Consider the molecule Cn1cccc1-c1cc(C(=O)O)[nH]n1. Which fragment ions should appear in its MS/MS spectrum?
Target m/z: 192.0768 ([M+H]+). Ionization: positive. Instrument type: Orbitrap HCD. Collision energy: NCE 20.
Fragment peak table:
low abundance: 118.0649 | less abundant: 174.0664 | abundant: 192.0769
